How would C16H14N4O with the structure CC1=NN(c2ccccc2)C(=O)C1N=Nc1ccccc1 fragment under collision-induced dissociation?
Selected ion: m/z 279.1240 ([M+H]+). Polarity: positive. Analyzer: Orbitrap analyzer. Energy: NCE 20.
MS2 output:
92.049:5 93.057:30 95.049:4 119.036:3 119.060:15 120.044:5 133.076:3 143.060:3 146.084:2 159.055:4 160.087:3 186.066:9 220.088:3 238.098:3 279.125:100
